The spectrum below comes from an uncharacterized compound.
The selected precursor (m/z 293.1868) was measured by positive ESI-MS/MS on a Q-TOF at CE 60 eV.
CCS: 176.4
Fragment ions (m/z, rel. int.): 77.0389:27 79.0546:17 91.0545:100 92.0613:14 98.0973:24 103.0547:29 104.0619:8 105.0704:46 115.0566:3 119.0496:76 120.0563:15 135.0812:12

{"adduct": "[M+H]+", "neutral_mass": "292.1787", "precursor_ion": "C16H25N2O3+", "fragments": "119.0496 C8H7O+; 105.0704 C8H9+; 91.0545 C7H7+", "diagnostic_ions": "91.0545 = benzyl/tropylium; 77.0389 = phenyl", "formula": "C16H24N2O3", "rdbe": "6", "groups": "methoxy, urea, benzene ring, morpholine", "smiles": "COCc1ccc(CNC(=O)N2CC(C)OC(C)C2)cc1"}
